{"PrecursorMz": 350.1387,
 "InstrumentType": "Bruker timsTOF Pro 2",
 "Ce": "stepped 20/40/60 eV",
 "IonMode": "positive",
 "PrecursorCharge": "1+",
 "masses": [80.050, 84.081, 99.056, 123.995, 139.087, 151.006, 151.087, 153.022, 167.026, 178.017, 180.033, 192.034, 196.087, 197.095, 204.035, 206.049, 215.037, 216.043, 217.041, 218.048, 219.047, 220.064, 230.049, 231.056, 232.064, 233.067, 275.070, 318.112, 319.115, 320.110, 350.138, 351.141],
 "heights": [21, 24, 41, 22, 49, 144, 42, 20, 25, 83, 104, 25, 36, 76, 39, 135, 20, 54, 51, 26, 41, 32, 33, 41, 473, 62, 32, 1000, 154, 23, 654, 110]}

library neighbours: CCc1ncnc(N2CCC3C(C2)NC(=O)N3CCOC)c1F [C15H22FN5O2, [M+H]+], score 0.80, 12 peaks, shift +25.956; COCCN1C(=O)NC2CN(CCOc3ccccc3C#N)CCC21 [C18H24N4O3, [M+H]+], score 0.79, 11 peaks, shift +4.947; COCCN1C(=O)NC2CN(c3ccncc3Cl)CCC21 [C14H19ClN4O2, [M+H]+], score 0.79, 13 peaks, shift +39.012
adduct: [M+H]+
formula: C16H20ClN5O2
fragments: 318.112 C15H17ClN5O+, 232.064 C12H11ClN3+, 151.006 C7H4ClN2+
groups: methoxy, nitrile, urea, pyridine, piperidine, aryl chloride
smiles: COCCN1C(=O)NC2CN(c3ncc(Cl)c(C)c3C#N)CCC21
